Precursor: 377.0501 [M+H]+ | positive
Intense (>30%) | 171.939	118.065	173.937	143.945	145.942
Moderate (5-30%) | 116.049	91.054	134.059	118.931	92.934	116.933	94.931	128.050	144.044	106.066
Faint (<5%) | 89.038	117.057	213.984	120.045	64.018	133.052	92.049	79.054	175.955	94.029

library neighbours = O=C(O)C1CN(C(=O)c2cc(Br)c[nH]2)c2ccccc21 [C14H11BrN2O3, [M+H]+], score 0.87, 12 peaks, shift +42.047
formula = C17H17BrN2O3
fragments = 171.939 C5H3BrNO+, 143.945 C4H3BrN+, 118.065 C8H8N+, 116.049 C8H6N+, 91.054 C7H7+
smiles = CC(C)n1cc(Br)cc1C(=O)N1CC(C(=O)O)c2ccccc21
instrument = Bruker timsTOF Pro 2
collision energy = 60 eV
ccs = 175.2
